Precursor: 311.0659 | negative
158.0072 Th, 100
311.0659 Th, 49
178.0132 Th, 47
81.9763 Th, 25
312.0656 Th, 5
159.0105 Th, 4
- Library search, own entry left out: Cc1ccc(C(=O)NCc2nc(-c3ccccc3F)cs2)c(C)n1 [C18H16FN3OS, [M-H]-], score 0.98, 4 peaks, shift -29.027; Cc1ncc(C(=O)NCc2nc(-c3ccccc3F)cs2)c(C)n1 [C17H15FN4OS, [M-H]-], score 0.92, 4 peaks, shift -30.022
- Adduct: [M-H]-
- Identify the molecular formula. C17H13FN2OS
- Double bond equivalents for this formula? 12
- SMILES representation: O=C(NCc1nc(-c2ccccc2F)cs1)c1ccccc1
- Instrument: Bruker timsTOF Pro 2
- Which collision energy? stepped 20/40/60 eV
- Collision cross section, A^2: 176.4
